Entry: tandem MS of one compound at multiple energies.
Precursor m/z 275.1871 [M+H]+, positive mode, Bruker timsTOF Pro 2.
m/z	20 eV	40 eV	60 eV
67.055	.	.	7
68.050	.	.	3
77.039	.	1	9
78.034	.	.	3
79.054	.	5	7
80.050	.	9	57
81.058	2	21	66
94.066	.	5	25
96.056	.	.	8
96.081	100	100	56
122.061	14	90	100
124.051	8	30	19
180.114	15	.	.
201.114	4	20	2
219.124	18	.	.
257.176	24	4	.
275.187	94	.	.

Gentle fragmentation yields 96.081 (C6H10N+) as the main ion, while stronger fragmentation makes 122.061 (C7H8NO+) the main ion.
1. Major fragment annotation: 257.176 C15H21N4+; 219.124 C11H15N4O+; 201.114 C11H13N4+; 180.114 C9H14N3O+; 124.051 C5H6N3O+; 122.061 C7H8NO+; 96.081 C6H10N+; 94.066 C6H8N+
2. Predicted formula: C15H22N4O
3. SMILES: N(C(=O)c1ccc(C)n1C)c1cc(C)n(C(C)CC)n1
4. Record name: N-[1-(butan-2-yl)-5-methyl-1H-pyrazol-3-yl]-1,5-dimethyl-1H-pyrrole-2-carboxamide
